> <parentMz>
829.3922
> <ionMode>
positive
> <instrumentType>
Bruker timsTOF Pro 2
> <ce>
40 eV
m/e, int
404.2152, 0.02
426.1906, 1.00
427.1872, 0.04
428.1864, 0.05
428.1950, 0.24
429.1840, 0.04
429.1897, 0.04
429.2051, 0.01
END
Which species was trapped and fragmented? [2M+Na]+. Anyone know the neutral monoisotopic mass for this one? 403.2027. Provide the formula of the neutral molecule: C22H30ClN3O2.
